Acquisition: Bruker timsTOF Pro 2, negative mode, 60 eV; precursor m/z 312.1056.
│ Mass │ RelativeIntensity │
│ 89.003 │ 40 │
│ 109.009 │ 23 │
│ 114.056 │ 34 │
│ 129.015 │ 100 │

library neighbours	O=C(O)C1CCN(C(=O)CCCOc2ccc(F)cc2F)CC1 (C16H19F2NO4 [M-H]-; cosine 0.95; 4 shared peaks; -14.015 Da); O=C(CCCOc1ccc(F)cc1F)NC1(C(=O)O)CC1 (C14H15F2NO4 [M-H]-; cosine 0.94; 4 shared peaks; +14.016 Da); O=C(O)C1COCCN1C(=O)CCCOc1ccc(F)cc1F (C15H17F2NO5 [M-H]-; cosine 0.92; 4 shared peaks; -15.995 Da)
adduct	[M-H]-
formula	C15H17F2NO4
fragments	129.015 C6H3F2O-; 114.056 C5H8NO2-; 109.009 C6H2FO-; 89.003 C6HO-
groups	carboxylic acid; amide; benzene ring; pyrrolidine; aryl fluoride
smiles	O=C(O)C1CCCN1C(=O)CCCOc1ccc(F)cc1F
